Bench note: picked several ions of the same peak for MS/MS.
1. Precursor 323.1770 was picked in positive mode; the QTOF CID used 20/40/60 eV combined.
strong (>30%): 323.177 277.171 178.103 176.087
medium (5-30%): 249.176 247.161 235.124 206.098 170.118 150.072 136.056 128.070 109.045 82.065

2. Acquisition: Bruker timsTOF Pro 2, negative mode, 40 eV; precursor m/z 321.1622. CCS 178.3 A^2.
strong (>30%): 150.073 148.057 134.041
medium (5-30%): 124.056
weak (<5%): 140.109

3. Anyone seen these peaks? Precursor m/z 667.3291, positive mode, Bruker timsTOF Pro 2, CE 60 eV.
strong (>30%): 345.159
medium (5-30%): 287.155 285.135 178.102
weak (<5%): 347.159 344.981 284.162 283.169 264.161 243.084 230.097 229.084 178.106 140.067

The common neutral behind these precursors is 322.1697 from 323.1770 as [M+H]+; 322.1695 from 321.1622 as [M-H]-; 322.1699 from 667.3291 as [2M+Na]+.
{"formula": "C17H23FN2O3", "fragments": "from the [M-H]- precursor, 150.073 C9H9FN-; 148.057 C9H7FN-; 134.041 C8H5FN-; 124.056 C7H7FN-", "smiles": "CCCN(CC(=O)O)C1CCCN(c2ccc(F)cc2C)C1=O"}
